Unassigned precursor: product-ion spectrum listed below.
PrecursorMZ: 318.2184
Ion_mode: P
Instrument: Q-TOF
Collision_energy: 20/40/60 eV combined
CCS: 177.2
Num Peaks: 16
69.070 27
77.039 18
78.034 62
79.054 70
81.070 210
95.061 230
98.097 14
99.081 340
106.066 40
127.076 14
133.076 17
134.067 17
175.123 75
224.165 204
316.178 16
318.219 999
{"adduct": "[M+H]+", "neutral_mass": "317.2103", "precursor_ion": "C18H28N3O2+", "fragments": "224.165 C13H22NO2+; 175.123 C11H15N2+; 99.081 C6H11O+; 95.061 C5H7N2+; 81.070 C6H9+", "formula": "C18H27N3O2", "rdbe": "7", "groups": "amide; aniline nitrogen; pyridine", "smiles": "O=C(NC1CCC(Nc2ccccn2)CC1)C1(C)CCOCC1"}
